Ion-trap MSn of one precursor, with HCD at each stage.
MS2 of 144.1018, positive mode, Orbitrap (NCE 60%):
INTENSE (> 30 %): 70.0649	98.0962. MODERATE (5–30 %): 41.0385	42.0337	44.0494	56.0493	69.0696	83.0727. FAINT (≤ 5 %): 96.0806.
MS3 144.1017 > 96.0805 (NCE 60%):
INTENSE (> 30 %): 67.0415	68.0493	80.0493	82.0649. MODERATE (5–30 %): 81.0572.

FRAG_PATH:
C7H14NO2+ -(CH4O2)-> C6H10N+
Question: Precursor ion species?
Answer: [M+H]+
Question: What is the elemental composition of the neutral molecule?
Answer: C7H13NO2
Question: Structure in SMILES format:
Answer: CC1(C(=O)O)CCCNC1
Question: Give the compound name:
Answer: 3-Methylpiperidine-3-carboxylic acid
